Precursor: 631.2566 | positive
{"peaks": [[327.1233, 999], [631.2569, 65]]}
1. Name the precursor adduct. [2M+Na]+
2. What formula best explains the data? C15H17FN4O2
3. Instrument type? Bruker timsTOF Pro 2
4. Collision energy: 20 eV
5. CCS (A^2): 264.3
